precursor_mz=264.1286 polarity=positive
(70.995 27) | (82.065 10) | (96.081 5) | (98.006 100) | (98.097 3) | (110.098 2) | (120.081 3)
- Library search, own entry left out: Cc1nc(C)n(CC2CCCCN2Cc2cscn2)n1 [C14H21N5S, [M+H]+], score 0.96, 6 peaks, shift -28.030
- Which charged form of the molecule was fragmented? [M+H]+
- Which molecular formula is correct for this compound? C12H17N5S
- Interpreted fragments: 98.006 C4H4NS+; 96.081 C6H10N+; 82.065 C5H8N+
- Functional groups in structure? tertiary amine; piperidine; thiazole
- Structure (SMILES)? n1cscc1CN1CCCCC1Cn1cncn1
- MS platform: Bruker timsTOF Pro 2
- CE: 60 eV
- CCS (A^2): 156.8
